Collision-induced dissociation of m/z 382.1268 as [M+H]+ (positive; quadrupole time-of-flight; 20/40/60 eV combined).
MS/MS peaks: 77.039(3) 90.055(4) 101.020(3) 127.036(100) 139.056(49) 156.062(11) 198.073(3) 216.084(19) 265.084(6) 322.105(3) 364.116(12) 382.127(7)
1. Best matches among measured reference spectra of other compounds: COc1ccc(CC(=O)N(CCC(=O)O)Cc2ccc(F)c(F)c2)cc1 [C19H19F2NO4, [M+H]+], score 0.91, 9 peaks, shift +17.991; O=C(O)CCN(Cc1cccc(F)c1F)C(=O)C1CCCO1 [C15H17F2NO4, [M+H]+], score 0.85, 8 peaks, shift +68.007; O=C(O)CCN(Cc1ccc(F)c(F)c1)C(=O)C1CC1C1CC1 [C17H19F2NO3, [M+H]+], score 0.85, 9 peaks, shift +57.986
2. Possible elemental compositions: C19H18F3NO4 (+1.9 ppm), C14H21F2N3O5S (+6.6 ppm), C12H23F4N3O2S2 (+7.2 ppm), C19H24ClNO3S (+7.8 ppm), C11H20FN7O5S (-9.3 ppm); 119 CHNOPSFCl formulas within 10 ppm
3. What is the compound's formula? C19H18F3NO4
4. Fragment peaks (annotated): 364.116 C19H17F3NO3+; 216.084 C10H12F2NO2+; 156.062 C8H8F2N+; 139.056 C8H8FO+; 127.036 C7H5F2+
5. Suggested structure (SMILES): COc1ccc(CC(=O)N(CCC(=O)O)Cc2ccc(F)c(F)c2)cc1F
